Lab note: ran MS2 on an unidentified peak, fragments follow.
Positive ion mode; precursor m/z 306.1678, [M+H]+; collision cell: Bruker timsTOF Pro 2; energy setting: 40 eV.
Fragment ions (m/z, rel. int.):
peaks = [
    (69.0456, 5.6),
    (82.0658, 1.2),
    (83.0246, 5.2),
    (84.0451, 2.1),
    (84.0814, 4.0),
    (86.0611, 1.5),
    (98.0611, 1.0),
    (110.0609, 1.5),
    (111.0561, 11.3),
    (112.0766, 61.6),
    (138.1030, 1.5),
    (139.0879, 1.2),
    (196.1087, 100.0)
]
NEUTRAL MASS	305.1600
PRECURSOR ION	C13H20N7O2+
FRAGMENTS	196.1087 C9H14N3O2+, 112.0766 C6H10NO+, 111.0561 C5H7N2O+, 84.0814 C5H10N+, 83.0246 C3H3N2O+, 69.0456 C3H5N2+
FORMULA	C13H19N7O2
RDBE	8
GROUPS	tertiary amine, morpholine
SMILES	Cc1noc(C2CN(Cc3nnnn3C3CC3)CC(C)O2)n1
